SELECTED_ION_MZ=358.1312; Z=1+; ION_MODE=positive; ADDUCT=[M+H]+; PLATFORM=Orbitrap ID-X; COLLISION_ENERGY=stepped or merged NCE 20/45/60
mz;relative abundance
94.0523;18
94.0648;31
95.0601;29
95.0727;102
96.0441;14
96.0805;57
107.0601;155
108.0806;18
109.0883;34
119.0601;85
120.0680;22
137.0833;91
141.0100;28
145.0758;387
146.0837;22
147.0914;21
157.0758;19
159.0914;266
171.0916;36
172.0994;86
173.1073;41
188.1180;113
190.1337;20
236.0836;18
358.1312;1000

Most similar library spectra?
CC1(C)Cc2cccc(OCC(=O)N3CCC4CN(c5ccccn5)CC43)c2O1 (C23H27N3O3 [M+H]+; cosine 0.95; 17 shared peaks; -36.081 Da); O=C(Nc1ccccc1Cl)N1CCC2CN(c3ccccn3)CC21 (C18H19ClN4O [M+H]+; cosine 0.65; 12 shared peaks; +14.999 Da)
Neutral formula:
C19H20ClN3O2
SMILES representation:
O=C(COc1ccc(Cl)cc1)N1CCC2CN(c3ccccn3)CC21
State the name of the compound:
2-(4-chlorophenoxy)-1-[5-(pyridin-2-yl)-octahydropyrrolo[3,4-b]pyrrol-1-yl]ethan-1-one
